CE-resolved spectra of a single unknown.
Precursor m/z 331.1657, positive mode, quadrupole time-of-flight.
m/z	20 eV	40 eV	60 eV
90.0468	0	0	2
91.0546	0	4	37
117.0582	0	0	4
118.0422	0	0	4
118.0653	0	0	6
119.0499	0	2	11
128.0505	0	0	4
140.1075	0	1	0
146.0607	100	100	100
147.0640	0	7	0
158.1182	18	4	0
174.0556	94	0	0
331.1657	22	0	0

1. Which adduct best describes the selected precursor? [M+H]+
2. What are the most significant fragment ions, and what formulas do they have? 174.0556 C10H8NO2+; 158.1182 C8H16NO2+; 146.0607 C9H8NO+; 119.0499 C8H7O+; 91.0546 C7H7+
3. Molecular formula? C18H22N2O4
4. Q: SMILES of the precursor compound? c1ccc2c(c1)CN(CC(=O)N1CCC(CCC(=O)O)CC1)C2=O
